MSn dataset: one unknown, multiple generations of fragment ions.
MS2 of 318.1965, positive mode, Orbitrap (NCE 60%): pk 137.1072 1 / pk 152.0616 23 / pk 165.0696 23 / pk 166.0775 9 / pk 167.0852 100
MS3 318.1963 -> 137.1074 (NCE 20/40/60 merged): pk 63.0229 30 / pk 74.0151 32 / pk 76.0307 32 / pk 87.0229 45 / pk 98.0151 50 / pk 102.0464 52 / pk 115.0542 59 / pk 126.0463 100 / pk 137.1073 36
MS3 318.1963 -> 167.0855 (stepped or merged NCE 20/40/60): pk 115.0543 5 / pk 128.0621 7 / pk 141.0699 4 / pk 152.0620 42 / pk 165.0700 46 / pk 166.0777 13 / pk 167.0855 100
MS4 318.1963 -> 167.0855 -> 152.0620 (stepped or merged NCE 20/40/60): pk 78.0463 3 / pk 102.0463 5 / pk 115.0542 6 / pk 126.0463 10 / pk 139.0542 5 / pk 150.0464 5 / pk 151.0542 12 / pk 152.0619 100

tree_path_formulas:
C21H24N3+ -(C13H11N)-> C8H13N2+
C21H24N3+ -(C8H13N3)-> C13H11+ -(CH3)-> C12H8+
Ion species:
[M+H]+
What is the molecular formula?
C21H23N3
Give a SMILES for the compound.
Cc1cnn(CC2CN(C(c3ccccc3)c3ccccc3)C2)c1
